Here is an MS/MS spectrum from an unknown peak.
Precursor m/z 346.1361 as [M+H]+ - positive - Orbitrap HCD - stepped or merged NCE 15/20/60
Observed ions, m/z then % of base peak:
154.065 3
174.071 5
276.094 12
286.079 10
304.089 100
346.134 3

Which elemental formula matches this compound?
C18H17F2N3O2
Give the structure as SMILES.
Cc1ccc(-c2cc(C(F)F)n3ncc(C(=O)OC(C)C)c3n2)cc1
